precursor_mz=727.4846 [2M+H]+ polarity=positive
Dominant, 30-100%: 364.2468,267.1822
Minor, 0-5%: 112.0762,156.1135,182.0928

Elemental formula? C17H29N7O2. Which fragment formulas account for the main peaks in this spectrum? 364.2468 C17H30N7O2+; 267.1822 C13H23N4O2+; 112.0762 C6H10NO+. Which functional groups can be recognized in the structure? urea, piperidine, piperazine. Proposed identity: N-[2-(3-ethyl-4H-1,2,4-triazol-4-yl)ethyl]-4-(piperidine-1-carbonyl)piperazine-1-carboxamide. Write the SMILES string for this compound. CCc1nncn1CCNC(=O)N1CCN(C(=O)N2CCCCC2)CC1. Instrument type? Bruker timsTOF Pro 2. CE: stepped 20/40/60 eV. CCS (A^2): 262.7.
